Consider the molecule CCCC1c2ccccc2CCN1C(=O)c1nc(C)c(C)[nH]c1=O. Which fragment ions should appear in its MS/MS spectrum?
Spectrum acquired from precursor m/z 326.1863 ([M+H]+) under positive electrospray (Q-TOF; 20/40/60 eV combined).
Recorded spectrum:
mass_to_charge = [91.055, 95.061, 115.055, 117.070, 123.056, 129.070, 151.051, 159.118, 174.128, 176.144, 326.187];
ab = [5, 3, 10, 43, 22, 2, 12, 11, 2, 6, 100];
ion = ["C7H7+", "C5H7N2+", "C9H7+", "C9H9+", "C6H7N2O+", "C10H9+", "C7H7N2O2+", "C12H15+", "C12H16N+", "C12H18N+", "C19H24N3O2+"]
